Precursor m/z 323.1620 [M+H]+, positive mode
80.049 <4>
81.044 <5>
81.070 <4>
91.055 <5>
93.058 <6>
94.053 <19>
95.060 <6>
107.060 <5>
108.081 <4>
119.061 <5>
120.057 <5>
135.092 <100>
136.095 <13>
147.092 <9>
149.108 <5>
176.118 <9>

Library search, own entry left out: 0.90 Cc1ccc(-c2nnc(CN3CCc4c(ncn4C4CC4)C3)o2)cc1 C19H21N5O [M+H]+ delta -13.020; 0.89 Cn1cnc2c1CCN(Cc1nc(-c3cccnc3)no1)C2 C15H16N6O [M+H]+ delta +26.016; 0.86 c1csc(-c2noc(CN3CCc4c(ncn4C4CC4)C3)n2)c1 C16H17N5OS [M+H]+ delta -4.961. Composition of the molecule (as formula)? C17H18N6O. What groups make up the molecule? tertiary amine, pyridine, imidazole. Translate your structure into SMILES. c1ccc(-c2noc(CN3CCc4c(ncn4C4CC4)C3)n2)nc1. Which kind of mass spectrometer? Bruker timsTOF Pro 2. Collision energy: 60 eV. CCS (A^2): 165.7.
